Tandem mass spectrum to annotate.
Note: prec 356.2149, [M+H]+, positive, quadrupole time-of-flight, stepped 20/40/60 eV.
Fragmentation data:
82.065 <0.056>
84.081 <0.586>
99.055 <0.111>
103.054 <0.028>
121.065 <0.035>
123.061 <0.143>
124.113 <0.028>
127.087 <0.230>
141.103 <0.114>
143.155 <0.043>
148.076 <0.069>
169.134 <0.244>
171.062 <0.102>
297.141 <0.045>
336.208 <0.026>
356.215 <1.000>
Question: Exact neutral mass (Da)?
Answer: 355.2071
Question: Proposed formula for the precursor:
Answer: C18H28F2N3O2+
Question: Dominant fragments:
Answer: 171.062 C9H9F2O+, 169.134 C9H17N2O+, 148.076 C9H10NO+, 141.103 C7H13N2O+, 127.087 C6H11N2O+, 123.061 C8H8F+, 99.055 C4H7N2O+, 84.081 C5H10N+
Question: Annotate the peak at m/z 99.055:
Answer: C4H7N2O+
Question: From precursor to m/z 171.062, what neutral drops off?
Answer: C9H19N3O
Question: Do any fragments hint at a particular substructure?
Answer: 84.081 = tetrahydropyridinium (piperidine type)
Question: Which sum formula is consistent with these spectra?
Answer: C18H27F2N3O2
Question: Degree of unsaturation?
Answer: 6
Question: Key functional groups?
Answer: secondary amine; urea; benzene ring; piperidine
Question: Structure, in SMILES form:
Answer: Cc1ccc(OC(F)F)c(CNC(=O)N2CCC(NC(C)C)CC2)c1
